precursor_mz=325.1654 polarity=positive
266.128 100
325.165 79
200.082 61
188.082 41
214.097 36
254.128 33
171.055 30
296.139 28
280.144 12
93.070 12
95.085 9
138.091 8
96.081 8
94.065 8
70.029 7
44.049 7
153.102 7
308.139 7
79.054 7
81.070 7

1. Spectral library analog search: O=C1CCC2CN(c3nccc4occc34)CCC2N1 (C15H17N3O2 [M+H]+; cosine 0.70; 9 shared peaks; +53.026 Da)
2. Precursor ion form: [M+H]+
3. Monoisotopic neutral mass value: 324.1586
4. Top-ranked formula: C18H20N4O2
5. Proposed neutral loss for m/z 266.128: C2H5NO
6. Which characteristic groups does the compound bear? lactam, benzene ring, piperidine, pyrimidine
7. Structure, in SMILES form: O=C1CC2(CCCN(c3nccc(Oc4ccccc4)n3)C2)CN1
8. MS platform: Orbitrap ID-X
9. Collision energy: NCE 45%
